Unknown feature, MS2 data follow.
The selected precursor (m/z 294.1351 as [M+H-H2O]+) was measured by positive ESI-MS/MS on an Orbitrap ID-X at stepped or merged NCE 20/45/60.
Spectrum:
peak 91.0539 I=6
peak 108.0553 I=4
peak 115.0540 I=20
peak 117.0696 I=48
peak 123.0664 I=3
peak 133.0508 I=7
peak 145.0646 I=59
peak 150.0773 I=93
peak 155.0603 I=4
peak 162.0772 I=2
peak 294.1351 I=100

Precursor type [M+H-H2O]+; M(neutral) = 294.1351 + 17.0033 = 311.1384 Da.
Of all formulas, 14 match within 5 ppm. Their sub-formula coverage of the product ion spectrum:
C8H19ClFN9O -0.4 ppm, 59%
C16H17N5O2 +0.5 ppm, 100%
C13H18FN5O3 -3.1 ppm, 100%
C11H17F4N5O +4.7 ppm, 63%
C14H22N3O3P -4.8 ppm, 58%
Result: C16H17N5O2 (+0.5 ppm, RDBE 11). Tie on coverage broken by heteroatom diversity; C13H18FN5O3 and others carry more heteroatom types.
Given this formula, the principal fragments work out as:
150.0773 C6H8N5+, loss of C10H8O
145.0646 C10H9O+, loss of C6H7N5
133.0508 C6H5N4+, loss of C10H11NO
117.0696 C9H9+, loss of C7H7N5O
115.0540 C9H7+, loss of C7H9N5O
91.0539 C7H7+, loss of C9H9N5O
Compound: Cn1cnc2c(NCC3(O)CCOc4ccccc43)ncnc21; Formula: C16H17N5O2
